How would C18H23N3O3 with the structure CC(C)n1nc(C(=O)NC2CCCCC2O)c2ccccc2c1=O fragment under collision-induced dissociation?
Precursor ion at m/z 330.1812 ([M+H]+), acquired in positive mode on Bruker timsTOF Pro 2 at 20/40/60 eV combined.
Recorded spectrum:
m/e        Abundance  label
================================
330.1816   26         C18H24N3O3+
312.1714   46         C18H22N3O2+
233.1061   4
232.1083   25         C12H14N3O2+
215.0822   100        C12H11N2O2+
214.0976   3          C12H12N3O+
190.0615   3          C9H8N3O2+
173.0348   37         C9H5N2O2+
172.0508   4          C9H6N3O+
145.0399   63         C8H5N2O+
130.0298   45         C8H4NO+
117.0452   18         C7H5N2+
102.0340   12
98.0967    7          C6H12N+
90.0344    24
81.0707    6          C6H9+
Ion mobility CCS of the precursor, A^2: 179.3
